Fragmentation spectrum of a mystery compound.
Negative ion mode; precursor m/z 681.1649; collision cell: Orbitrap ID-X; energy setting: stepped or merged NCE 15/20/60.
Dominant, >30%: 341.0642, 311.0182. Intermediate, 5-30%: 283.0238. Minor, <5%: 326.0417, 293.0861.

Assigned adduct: [M+HCOO]-. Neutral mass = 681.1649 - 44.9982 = 636.1667 Da.
Tolerance 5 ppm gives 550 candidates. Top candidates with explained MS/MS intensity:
C31H26F2N4O9 -0.1 ppm, 100%
C33H32O11S +0.3 ppm, 100%
C29H32O16 -3.7 ppm, 100%
Tie-break: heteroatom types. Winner C29H32O16 (-3.7 ppm, RDBE 14); runner-up C33H32O11S needs more element kinds.
Given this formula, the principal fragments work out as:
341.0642 C18H13O7-, loss of C12H20O11
326.0417 C17H10O7-, loss of C13H23O11
Chemotaxonomic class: Phenylpropanoids and polyketides > Isoflavonoids > Isoflavonoid O-glycosides
Hence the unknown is COc1c(OC2OC(COC3OCC(O)(CO)C3O)C(O)C(O)C2O)cc2occ(-c3ccc4c(c3)OCO4)c(=O)c2c1OC, corresponding to C29H32O16.
